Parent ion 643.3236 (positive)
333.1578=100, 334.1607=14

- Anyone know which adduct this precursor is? [2M+Na]+
- Predicted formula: C19H22N2O2
- Can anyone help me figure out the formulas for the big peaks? 333.1578 C19H22N2NaO2+
- Degrees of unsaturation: 10
- Instrument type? Bruker timsTOF Pro 2
- Which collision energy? 40 eV
- CCS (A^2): 259.4
